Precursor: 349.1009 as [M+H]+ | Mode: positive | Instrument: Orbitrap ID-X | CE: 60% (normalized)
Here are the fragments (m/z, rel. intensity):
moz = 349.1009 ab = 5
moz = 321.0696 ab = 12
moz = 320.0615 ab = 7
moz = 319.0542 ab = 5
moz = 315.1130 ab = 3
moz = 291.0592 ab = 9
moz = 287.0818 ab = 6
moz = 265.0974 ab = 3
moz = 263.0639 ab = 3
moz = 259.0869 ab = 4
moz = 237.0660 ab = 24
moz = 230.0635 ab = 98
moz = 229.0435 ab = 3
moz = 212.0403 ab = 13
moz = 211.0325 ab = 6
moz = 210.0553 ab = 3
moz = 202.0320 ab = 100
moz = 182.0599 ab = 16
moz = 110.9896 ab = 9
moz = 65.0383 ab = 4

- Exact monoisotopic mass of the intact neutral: 348.0932
- What's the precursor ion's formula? C20H17N2O2S+
- Propose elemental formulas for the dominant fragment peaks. 321.0696 C18H13N2O2S+; 320.0615 C18H12N2O2S+; 291.0592 C17H11N2OS+; 237.0660 C14H9N2O2+; 211.0325 C12H7N2S+
- Fragment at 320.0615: C18H12N2O2S+
- What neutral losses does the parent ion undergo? C2H4 (ethylene) to 321.0696
- Proposed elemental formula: C20H16N2O2S
- In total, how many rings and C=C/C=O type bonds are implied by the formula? 14
- What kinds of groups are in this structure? benzene ring; thiophene; pyrimidine
- Title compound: 3-(4-ethoxyphenyl)-2-(2-thienyl)-4(3H)-quinazolinone
- Can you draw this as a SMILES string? CCOc1ccc(-n2c(-c3cccs3)nc3ccccc3c2=O)cc1
